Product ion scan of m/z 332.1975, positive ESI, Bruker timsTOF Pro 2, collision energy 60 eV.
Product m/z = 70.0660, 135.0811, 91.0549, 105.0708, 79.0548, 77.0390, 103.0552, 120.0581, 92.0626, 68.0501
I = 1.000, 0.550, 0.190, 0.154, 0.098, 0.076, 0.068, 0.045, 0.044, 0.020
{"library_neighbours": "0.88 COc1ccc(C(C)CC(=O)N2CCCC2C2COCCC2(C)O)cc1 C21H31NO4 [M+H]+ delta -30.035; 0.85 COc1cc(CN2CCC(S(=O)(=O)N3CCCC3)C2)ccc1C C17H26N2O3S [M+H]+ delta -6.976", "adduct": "[M+H]+", "candidate_formulas": "C18H25N3O3 (+1.9 ppm), C16H30NO4P (-3.1 ppm), C16H24F3N3O (+9.3 ppm); 23 CHNOPSFCl formulas within 10 ppm", "formula": "C18H25N3O3", "rdbe": "8", "groups": "amide; methoxy; urea; benzene ring; pyrrolidine", "smiles": "COc1cc(C)cc(CNC(=O)N2CCCC2C(=O)NC2CC2)c1"}
